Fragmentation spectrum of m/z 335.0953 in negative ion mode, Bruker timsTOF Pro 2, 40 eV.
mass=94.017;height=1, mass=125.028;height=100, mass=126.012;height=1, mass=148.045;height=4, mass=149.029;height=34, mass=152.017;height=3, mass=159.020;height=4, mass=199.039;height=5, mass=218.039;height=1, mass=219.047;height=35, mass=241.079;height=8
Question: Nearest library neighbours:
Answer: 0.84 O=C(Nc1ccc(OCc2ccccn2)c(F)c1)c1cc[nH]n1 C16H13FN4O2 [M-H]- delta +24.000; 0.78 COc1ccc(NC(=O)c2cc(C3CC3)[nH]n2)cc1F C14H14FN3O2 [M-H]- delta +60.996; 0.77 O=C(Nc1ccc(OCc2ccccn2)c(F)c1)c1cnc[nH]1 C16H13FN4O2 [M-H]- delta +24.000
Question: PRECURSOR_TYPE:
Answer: [M-H]-
Question: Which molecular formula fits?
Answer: C18H13FN4O2
Question: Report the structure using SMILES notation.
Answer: N#Cc1cccc(COc2ccc(NC(=O)c3cc[nH]n3)cc2F)c1
